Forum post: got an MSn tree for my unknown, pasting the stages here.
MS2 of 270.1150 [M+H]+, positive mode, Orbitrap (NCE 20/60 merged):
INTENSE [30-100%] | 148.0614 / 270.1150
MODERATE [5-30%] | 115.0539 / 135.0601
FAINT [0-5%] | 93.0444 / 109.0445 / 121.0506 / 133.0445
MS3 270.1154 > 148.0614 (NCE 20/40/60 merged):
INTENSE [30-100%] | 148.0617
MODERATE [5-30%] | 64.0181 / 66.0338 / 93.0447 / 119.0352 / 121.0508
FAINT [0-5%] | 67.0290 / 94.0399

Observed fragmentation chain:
C14H13FN5+ -(C8H7F)-> C6H6N5+
formula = C14H12FN5
smiles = Fc1cccc2c1CN(c1ncnc3[nH]ncc13)CC2
